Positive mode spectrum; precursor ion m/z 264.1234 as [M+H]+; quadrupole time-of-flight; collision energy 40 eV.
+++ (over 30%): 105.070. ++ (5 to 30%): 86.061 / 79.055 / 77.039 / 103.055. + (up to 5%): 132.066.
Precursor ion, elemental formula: C14H18NO4+. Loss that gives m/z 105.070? C6H9NO4. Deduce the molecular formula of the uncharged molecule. C14H17NO4. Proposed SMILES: Cc1ccc(CC(=O)NC2CCOC2C(=O)O)cc1.
